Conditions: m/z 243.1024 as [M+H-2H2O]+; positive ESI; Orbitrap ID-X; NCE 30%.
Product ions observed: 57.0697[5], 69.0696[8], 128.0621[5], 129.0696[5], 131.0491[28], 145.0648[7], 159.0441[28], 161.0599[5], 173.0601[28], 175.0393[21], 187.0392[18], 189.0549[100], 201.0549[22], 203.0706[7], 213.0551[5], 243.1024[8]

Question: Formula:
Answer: C15H18O5
Question: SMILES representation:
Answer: C(C)(C)(O)C(O)Cc1c(OC)ccc2ccc(=O)oc12
Question: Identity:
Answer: Meranzin
